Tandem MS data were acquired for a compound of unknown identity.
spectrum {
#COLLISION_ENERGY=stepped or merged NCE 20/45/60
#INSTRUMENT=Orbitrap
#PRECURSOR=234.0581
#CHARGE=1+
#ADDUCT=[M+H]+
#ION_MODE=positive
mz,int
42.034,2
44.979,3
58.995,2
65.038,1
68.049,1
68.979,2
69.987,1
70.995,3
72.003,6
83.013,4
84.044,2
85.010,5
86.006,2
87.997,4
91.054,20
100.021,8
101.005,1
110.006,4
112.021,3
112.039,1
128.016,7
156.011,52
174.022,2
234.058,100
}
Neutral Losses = C6H6 (benzene) to 156.011
Formula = C12H11NO2S
Smiles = OC(=O)c1sc(Cc2ccccc2)nc1C
